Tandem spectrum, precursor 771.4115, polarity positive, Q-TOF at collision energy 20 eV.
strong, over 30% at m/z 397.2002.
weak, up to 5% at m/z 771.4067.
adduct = [2M+Na]+
neutral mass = 374.2107
formula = C23H26N4O
fragments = 397.2002 C23H26N4NaO+
